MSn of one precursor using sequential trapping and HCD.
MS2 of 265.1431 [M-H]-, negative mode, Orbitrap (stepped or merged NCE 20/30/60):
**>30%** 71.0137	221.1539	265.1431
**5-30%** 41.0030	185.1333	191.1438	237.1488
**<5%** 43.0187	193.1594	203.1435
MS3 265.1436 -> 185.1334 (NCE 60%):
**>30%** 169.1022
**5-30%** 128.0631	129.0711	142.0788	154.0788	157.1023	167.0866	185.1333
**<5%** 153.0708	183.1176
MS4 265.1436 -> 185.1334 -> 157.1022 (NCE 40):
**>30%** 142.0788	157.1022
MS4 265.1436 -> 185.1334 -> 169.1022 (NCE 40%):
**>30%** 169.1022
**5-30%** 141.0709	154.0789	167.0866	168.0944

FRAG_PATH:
C15H21O4- -(CH4O4)-> C14H17- -(C2H4)-> C12H13-
C15H21O4- -(CH4O4)-> C14H17- -(CH4)-> C13H13-
1. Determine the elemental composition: C15H22O4
2. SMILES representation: CC1(C)CCCC2(C)C1CC=C1C(=O)OC(O)C12O
3. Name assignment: 1,9b-dihydroxy-6,6,9a-trimethyl-1,5,5a,7,8,9-hexahydrobenzo[e][2]benzofuran-3-one
